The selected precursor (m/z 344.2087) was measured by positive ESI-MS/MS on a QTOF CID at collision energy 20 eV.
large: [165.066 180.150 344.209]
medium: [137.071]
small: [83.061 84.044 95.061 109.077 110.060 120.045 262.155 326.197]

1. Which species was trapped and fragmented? [M+H]+
2. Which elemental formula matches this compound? C18H25N5O2
3. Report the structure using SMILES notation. O=C(CCc1nc(C2CC2)no1)Nc1cc(CC2CCCCC2)n[nH]1
4. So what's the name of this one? N-[3-(cyclohexylmethyl)-1H-pyrazol-5-yl]-3-(3-cyclopropyl-1,2,4-oxadiazol-5-yl)propanamide
